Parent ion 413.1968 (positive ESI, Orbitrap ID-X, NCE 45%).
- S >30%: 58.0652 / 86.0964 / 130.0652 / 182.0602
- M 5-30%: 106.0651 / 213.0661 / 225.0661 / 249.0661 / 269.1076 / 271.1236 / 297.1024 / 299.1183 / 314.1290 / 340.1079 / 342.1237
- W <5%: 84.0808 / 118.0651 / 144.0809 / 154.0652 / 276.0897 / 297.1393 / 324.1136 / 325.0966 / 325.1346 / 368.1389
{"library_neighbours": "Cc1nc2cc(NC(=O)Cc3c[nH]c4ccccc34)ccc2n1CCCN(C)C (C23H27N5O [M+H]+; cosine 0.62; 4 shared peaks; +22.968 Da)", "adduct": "[M+H]+", "formula": "C25H24N4O2", "fragments": "342.1237 C21H16N3O2+, 225.0661 C13H9N2O2+, 130.0652 C9H8N+, 86.0964 C5H12N+, 58.0652 C3H8N+", "name": "bisindolylmaleimide i", "smiles": "CN(C)CCCn1cc(C2=C(c3c[nH]c4ccccc34)C(=O)NC2=O)c2ccccc21"}
